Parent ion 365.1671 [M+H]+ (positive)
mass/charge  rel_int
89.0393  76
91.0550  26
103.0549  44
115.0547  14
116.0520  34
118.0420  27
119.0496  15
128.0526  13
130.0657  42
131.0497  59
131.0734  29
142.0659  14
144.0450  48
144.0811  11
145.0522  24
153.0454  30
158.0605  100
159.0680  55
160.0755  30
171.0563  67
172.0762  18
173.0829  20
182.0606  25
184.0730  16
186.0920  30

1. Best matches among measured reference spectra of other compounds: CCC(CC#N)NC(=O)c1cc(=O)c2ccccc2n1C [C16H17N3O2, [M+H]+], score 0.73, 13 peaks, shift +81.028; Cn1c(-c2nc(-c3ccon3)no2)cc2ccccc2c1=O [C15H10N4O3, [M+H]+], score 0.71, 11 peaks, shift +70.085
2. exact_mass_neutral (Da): 364.1587
3. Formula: C22H21FN2O2
4. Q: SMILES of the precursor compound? c1(C(C)N(C(=O)c2cc3ccccc3c(=O)n2C)C2CC2)ccccc1F
5. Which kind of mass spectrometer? Bruker timsTOF Pro 2
6. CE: 60 eV
7. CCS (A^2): 184.2
